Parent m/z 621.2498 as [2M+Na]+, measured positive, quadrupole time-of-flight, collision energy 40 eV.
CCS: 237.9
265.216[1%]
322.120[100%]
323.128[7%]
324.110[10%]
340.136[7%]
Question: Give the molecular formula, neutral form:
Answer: C13H21N3O3S
Question: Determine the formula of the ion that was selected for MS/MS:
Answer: C26H42N6NaO6S2+
Question: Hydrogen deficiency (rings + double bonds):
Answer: 5
